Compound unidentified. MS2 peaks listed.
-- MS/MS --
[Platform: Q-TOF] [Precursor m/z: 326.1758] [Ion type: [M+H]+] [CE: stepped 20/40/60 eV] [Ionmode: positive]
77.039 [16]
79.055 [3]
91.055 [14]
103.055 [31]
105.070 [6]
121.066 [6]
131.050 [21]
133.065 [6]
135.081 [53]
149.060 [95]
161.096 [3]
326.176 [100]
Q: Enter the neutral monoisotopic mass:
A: 325.1678
Q: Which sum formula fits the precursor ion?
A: C20H24NO3+
Q: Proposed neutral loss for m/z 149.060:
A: C11H15NO
Q: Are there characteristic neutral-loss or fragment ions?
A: 121.066 = methoxybenzyl; 91.055 = benzyl/tropylium; 77.039 = phenyl
Q: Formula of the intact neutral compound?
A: C20H23NO3
Q: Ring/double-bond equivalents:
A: 10
Q: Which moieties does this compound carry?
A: amide; alcohol; methoxy; benzene ring
Q: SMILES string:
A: COc1ccc2c(c1)N(C(=O)c1ccc(C)c(CO)c1)CCCC2
